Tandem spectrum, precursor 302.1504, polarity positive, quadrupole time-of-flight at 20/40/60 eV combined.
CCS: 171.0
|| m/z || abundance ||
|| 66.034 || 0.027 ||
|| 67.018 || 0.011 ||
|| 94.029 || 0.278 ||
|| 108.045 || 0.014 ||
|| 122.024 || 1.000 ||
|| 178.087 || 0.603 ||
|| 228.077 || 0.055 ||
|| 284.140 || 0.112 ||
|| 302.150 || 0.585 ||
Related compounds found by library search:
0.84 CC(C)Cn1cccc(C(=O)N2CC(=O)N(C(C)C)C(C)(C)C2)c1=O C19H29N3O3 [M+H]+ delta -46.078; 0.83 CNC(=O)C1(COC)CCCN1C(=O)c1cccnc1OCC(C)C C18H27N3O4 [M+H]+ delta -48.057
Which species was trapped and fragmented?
[M+H]+
Neutral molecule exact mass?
301.1426
Possible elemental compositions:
C16H19N3O3 (+1.6 ppm), C13H20FN3O4 (-2.2 ppm), C12H23F3NO2P (+4.2 ppm), C11H20ClN7O (+4.4 ppm), C16H22ClF2N (+7.4 ppm); 31 CHNOPSFCl formulas within 10 ppm
So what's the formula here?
C16H19N3O3
What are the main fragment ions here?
178.087 C10H12NO2+, 122.024 C6H4NO2+, 94.029 C5H4NO+
Structure, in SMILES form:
Cc1ccc(O)c(NC(=O)c2cccn(CC(C)C)c2=O)n1
